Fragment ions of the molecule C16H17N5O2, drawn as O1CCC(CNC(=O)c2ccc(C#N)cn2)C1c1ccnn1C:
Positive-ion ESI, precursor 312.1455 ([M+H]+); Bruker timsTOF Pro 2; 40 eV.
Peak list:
95.061:112;103.030:753;122.084:128;123.093:256;
131.025:663;132.069:134;134.085:154;135.092:287;
147.093:140;153.103:999;160.051:175;165.103:415
Collision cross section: 177.9
